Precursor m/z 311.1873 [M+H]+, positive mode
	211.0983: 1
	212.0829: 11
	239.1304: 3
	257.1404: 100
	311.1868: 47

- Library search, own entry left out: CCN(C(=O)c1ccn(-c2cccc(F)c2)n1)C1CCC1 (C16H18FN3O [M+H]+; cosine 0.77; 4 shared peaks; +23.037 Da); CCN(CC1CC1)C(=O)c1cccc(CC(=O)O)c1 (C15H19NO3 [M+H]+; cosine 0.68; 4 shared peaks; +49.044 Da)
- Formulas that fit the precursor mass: C18H22N4O (+2.1 ppm), C18H30S2 (+3.6 ppm), C17H27ClN2O (-3.8 ppm), C11H19FN10 (+7.1 ppm), C14H28ClFN2O2 (-7.4 ppm); 24 CHNOPSFCl formulas within 10 ppm
- Which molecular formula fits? C18H22N4O
- What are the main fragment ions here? 257.1404 C14H17N4O+, 239.1304 C14H15N4+, 212.0829 C12H10N3O+
- Structure, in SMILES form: CCN(CC1CC1)C(=O)c1nc(C2CC2)n(-c2ccccc2)n1
- Which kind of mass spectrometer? Bruker timsTOF Pro 2
- CE: 20 eV
- Collision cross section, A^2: 178.3
